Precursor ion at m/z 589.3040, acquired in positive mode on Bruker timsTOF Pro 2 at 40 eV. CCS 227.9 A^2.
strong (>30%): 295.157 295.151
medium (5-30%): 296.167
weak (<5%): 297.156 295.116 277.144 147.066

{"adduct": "[2M+H]+", "formula": "C17H18N4O", "groups": "amide; nitrile; benzene ring; imidazole", "smiles": "CN(CC1CCn2ccnc2C1)C(=O)c1cccc(C#N)c1", "name": "3-cyano-N-({5H,6H,7H,8H-imidazo[1,2-a]pyridin-7-yl}methyl)-N-methylbenzamide"}
